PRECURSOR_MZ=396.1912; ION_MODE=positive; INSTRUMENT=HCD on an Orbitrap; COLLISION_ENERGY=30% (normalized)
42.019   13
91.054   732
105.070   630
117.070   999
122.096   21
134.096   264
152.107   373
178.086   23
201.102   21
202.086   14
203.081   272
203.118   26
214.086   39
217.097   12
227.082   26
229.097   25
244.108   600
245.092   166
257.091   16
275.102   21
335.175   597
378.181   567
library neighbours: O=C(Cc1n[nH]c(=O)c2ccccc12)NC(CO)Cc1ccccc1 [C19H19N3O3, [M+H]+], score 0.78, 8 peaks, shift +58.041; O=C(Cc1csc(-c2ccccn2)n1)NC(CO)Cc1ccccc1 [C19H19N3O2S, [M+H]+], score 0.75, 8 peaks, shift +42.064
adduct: [M+H]+
neutral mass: 395.1845
candidate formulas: C20H27F2N3OS (-0.9 ppm), C22H25N3O4 (-1.5 ppm), C12H29ClF3N7S (-1.7 ppm); 41 CHNOPSFCl formulas within 5 ppm
formula: C22H25N3O4
fragments: 117.070 C9H9+, 105.070 C8H9+, 91.054 C7H7+
diagnostic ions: 91.054 = benzyl/tropylium
smiles: O=C(CC1NC(=O)N(CCc2ccccc2)C1=O)NC(CO)Cc1ccccc1
